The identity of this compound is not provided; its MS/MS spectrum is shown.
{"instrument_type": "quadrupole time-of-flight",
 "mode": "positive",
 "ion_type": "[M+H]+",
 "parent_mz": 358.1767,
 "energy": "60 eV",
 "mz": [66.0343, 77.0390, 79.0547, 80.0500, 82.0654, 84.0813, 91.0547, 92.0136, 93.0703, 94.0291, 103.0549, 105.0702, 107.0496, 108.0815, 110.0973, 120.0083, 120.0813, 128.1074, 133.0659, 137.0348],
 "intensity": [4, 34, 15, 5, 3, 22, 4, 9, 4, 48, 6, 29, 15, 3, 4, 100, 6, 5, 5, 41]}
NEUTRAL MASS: 357.1689
FRAGMENTS: 137.0348 C6H5N2O2+; 120.0083 C6H2NO2+; 107.0496 C7H7O+; 105.0702 C8H9+; 94.0291 C5H4NO+; 84.0813 C5H10N+; 79.0547 C6H7+; 77.0390 C6H5+
DIAGNOSTIC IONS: 77.0390 = phenyl
FORMULA: C19H23N3O4
RDBE: 10
SMILES: O(CC1CN(C(=O)c2cc(C(N)=O)c[nH]2)CC(C)(C)O1)c1ccccc1
